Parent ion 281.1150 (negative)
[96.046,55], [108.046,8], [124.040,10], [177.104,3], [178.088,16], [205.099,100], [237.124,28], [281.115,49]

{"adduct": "[M-H]-", "formula": "C13H18N2O5", "fragments": "237.124 C12H17N2O3-; 205.099 C11H13N2O2-; 96.046 C5H6NO-", "groups": "carboxylic acid; amide; methoxy; pyrrolidine", "smiles": "c1(C(=O)N2CCC(COC)(C(=O)O)C2)ocnc1CC", "name": "1-(4-ethyl-1,3-oxazole-5-carbonyl)-3-(methoxymethyl)pyrrolidine-3-carboxylic acid", "instrument": "Bruker timsTOF Pro 2", "collision_energy": "20 eV", "ccs": "168.2"}
